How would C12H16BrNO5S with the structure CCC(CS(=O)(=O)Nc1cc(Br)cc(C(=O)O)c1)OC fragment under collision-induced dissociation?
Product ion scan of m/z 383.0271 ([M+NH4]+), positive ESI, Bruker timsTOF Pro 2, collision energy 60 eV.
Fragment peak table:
mz 78.9845 abund 6 [CH3O2S+], mz 78.9881 abund 3, mz 90.0344 abund 24 [C6H4N+], mz 91.0421 abund 22 [C6H5N+], mz 92.0508 abund 2 [C6H6N+], mz 96.9958 abund 12, mz 106.0646 abund 2, mz 116.9355 abund 3, mz 118.0652 abund 3, mz 120.0441 abund 4 [C7H6NO+], mz 137.0466 abund 16, mz 142.9500 abund 31, mz 169.9610 abund 100 [C6H5BrN+], mz 174.0941 abund 4, mz 197.9554 abund 19 [C7H5BrNO+]
